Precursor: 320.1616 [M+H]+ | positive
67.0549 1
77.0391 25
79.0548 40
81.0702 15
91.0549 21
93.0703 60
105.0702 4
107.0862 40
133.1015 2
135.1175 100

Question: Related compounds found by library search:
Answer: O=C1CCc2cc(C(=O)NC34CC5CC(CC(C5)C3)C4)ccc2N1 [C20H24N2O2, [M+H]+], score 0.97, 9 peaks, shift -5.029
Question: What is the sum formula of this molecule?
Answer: C16H21N3O4
Question: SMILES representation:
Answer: C(=O)(NC1C2CC3CC(C2)CC1C3)c1[nH]c(=O)[nH]c(=O)c1OC
Question: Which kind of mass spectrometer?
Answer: Bruker timsTOF Pro 2
Question: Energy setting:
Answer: 60 eV
Question: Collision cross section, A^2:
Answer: 176.6
